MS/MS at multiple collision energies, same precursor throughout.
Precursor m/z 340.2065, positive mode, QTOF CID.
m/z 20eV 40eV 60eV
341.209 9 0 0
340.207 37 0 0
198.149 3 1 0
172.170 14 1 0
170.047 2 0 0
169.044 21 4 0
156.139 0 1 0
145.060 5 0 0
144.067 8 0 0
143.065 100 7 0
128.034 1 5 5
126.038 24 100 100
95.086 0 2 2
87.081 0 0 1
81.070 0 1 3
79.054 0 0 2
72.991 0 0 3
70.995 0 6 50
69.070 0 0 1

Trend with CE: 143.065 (C6H11N2S+) dominant early, 126.038 (C6H8NS+) dominant late.
adduct: [M+H]+
fragments: 172.170 C10H22NO+, 169.044 C7H9N2OS+, 143.065 C6H11N2S+, 126.038 C6H8NS+
formula: C17H29N3O2S
smiles: CCc1nc(CNC(=O)NCC2CCCOC2C(C)(C)C)cs1
name: 1-[(2-tert-butyloxan-3-yl)methyl]-3-[(2-ethyl-1,3-thiazol-4-yl)methyl]urea
